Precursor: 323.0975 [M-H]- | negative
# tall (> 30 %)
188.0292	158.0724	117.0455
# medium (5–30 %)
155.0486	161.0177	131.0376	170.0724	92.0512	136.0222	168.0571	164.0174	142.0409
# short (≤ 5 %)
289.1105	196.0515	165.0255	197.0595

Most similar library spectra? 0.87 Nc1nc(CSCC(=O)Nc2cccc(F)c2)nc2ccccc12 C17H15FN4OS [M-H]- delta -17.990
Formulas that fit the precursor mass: C17H16N4OS (+0.9 ppm), C9H17F5N4OS (+1.4 ppm), C15H23Cl2FO2 (-3.5 ppm), C12H16F4N4S (+4.9 ppm); 63 CHNOPSFCl formulas within 10 ppm
Neutral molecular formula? C17H16N4OS
Major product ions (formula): 188.0292 C9H6N3S-, 164.0174 C8H6NOS-, 158.0724 C9H8N3-, 142.0409 C8H4N3-, 136.0222 C7H6NS-, 92.0512 C6H6N-
Anyone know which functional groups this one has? amide; thioether; benzene ring; pyrimidine
Can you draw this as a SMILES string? Nc1nc(CSCC(=O)Nc2ccccc2)nc2ccccc12
What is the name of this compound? 2-{[(4-aminoquinazolin-2-yl)methyl]sulfanyl}-N-phenylacetamide
Which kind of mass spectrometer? Bruker timsTOF Pro 2
Which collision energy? 40 eV
Collision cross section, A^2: 175.6
